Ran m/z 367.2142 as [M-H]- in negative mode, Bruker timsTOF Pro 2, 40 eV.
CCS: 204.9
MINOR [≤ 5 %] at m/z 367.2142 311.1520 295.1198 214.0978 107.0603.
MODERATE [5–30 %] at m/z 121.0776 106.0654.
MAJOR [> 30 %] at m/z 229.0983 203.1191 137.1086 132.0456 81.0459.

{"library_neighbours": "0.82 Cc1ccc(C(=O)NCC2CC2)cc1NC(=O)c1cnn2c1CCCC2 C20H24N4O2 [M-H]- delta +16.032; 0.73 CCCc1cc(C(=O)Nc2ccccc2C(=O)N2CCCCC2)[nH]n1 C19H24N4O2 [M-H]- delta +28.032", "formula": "C21H28N4O2", "fragments": "229.0983 C13H13N2O2-, 203.1191 C12H15N2O-, 137.1086 C8H13N2-, 132.0456 C8H6NO-, 121.0776 C7H9N2-, 106.0654 C7H8N-, 81.0459 C4H5N2-", "smiles": "c1c(C(=O)NCC2CC2)ccc(C)c1NC(=O)c1cnn(C(C)CC)c1C"}
